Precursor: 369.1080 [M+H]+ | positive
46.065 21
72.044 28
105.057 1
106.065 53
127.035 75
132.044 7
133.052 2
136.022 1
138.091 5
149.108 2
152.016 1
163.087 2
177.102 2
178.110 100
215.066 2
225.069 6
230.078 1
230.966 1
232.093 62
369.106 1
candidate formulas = C17H18F2N2O3S (+0.3 ppm), C9H20ClF3N6O2S (-0.5 ppm), C11H14FN10O2P (-4.2 ppm), C19H19ClF2O3 (+4.5 ppm); 68 CHNOPSFCl formulas within 5 ppm
formula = C17H18F2N2O3S
precursor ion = C17H19F2N2O3S+
smiles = CN(C)C(=O)Cc1ccc(NS(=O)(=O)Cc2cc(F)cc(F)c2)cc1
instrument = Orbitrap ID-X
collision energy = 45% (normalized)
